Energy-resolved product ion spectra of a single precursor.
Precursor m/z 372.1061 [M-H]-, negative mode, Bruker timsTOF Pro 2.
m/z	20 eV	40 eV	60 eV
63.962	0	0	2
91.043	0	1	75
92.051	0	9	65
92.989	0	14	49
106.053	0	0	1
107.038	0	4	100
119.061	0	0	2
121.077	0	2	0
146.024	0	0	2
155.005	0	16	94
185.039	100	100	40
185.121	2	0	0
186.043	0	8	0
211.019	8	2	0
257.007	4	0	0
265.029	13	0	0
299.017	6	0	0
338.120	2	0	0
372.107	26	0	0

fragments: 185.039 C7H9N2O2S-; 155.005 C6H5NO2S-; 92.989 CH3NO2S-; 92.051 C6H6N-; 91.043 C6H5N-
formula: C15H23N3O4S2
smiles: O=S(=O)(NC)c1ccc(NC(=O)CSCC(=O)N(CC)CC)cc1
